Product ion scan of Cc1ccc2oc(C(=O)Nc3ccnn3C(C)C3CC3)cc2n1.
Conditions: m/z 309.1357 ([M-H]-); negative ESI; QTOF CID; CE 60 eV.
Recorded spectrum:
{"mz_array": [88.019,89.026,89.039,90.035,104.049,131.038,132.046], "intensity_array": [2,2,3,12,2,6,100]}
Ion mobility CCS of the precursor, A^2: 180.2
